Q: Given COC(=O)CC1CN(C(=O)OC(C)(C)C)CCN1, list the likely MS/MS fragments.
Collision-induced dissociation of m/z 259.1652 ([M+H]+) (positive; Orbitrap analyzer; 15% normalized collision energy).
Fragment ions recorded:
质荷比,相对强度 [%],归属
57.0699,10,C4H9+
85.0760,16,C4H9N2+
99.0441,3,C5H7O2+
129.0660,7,C5H9N2O2+
159.1129,94,C7H15N2O2+
203.1029,100,C8H15N2O4+
